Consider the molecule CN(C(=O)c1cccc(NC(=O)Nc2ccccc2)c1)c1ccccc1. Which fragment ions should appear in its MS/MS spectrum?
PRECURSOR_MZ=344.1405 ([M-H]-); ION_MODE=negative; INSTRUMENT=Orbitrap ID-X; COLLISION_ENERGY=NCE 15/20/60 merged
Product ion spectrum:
344.141: 46 "C21H18N3O2-"
225.103: 999 "C14H13N2O-"
168.081: 434
166.065: 69
92.050: 361 "C6H6N-"
